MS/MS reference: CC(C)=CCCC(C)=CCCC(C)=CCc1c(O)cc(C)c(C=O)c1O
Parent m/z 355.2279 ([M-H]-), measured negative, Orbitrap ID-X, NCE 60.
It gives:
163.040=1.00 175.040=0.42 217.087=0.22 135.045=0.12 203.071=0.10 147.045=0.07 136.053=0.06 189.055=0.05 189.092=0.04 164.048=0.04 119.050=0.04 215.071=0.04 171.082=0.03 201.092=0.03 177.056=0.03 122.037=0.02 107.050=0.02
